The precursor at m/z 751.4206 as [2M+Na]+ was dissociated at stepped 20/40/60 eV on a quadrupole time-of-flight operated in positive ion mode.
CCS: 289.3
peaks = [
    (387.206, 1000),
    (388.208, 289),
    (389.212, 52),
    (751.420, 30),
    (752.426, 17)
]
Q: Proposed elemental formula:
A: C23H28N2O2
